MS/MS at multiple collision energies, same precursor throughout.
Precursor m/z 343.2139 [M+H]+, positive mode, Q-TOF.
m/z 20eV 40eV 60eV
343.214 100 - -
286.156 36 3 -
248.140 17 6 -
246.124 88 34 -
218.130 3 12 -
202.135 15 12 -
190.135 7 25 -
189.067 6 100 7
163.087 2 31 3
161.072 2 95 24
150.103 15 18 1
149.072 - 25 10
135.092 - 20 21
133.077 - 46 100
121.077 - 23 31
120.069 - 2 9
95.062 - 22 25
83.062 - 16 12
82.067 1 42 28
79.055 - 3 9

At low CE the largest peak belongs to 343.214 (C19H27N4O2+); by high CE, 133.077 (C8H9N2+) is largest.
Determine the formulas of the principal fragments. 286.156 C16H20N3O2+, 248.140 C13H18N3O2+, 246.124 C13H16N3O2+, 218.130 C12H16N3O+, 202.135 C12H16N3+, 190.135 C11H16N3+, 189.067 C10H9N2O2+, 163.087 C9H11N2O+
Suggest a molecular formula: C19H26N4O2
Which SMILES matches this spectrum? CC1=CCN(C(=O)C2CCC(=O)N(C3CC3)C2c2nccn2C)CC1
